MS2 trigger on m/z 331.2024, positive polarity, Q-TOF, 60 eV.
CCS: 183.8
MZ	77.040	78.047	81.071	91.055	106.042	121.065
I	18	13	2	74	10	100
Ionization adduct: [M+H]+
Neutral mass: 330.1943
Which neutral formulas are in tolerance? C14H29F3N2OS (-0.4 ppm), C19H26N2O3 (+2.4 ppm), C19H26F4 (-5.9 ppm); 26 CHNOPSFCl formulas within 10 ppm
Formula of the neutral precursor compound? C19H26N2O3
Which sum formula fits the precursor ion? C19H27N2O3+
Give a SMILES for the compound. C#CCNC(=O)CN(Cc1cccc(OC)c1)C1CCC(O)CC1
Substance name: 2-[(4-hydroxycyclohexyl)[(3-methoxyphenyl)methyl]amino]-N-(prop-2-yn-1-yl)acetamide
